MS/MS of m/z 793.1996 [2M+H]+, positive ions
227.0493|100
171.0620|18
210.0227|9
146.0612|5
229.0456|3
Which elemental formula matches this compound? C18H18F2N2O4S
Q: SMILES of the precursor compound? COCC(NS(=O)(=O)c1ccc2c(c1)C(=O)NCC2)c1ccc(F)c(F)c1
Which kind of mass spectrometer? Bruker timsTOF Pro 2
Collision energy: 60 eV
Collision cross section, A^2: 255.4
